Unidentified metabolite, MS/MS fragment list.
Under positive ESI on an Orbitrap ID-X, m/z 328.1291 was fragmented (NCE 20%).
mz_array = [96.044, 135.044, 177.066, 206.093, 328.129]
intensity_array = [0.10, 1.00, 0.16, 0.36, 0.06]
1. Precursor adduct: [M+H]+
2. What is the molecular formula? C17H17N3O4
3. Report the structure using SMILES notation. c1cncc(OC2CN(C(=O)NCc3ccc4c(c3)OCO4)C2)c1
